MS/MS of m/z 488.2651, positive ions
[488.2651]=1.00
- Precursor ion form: [M+H]+
- Molecular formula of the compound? C28H33N5O3
- Instrument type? Orbitrap ID-X
- Collision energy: NCE 20
